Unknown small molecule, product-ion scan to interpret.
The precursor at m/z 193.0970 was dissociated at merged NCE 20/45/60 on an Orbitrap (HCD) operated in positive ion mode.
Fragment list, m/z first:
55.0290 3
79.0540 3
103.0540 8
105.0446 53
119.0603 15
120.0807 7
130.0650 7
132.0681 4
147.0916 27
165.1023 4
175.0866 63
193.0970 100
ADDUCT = [M+H]+
NEUTRAL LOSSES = H2O (water) to 175.0866; CO (carbon monoxide) to 165.1023; CH2O2 (formic acid (or H2O + CO)) to 147.0916
FORMULA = C10H12N2O2
SMILES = Nc1nc2c(cc1C(=O)O)CCCC2
